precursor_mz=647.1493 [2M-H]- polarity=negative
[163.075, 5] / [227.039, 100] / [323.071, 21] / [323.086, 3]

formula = C14H16N2O5S
smiles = o1ncc(NS(=O)(=O)c2cc(C(=O)O)ccc2C(C)C)c1C
instrument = Bruker timsTOF Pro 2
collision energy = 40 eV
ccs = 236.2
